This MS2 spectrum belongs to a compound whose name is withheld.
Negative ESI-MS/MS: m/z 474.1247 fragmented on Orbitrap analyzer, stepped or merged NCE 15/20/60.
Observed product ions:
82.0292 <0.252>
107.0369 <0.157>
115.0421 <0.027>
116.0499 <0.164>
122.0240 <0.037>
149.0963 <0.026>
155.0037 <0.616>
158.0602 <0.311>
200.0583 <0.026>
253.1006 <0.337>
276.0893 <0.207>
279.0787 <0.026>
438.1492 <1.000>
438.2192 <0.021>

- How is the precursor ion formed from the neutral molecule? [M+Cl]-
- Molecular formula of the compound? C23H25N3O4S
- Annotated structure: Cc1onc(-c2ccccc2)c1C(=O)Nc1ccc(S(=O)(=O)N2CCC(C)CC2)cc1
- Assigned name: 5-methyl-N-{4-[(4-methylpiperidin-1-yl)sulfonyl]phenyl}-3-phenyl-1,2-oxazole-4-carboxamide
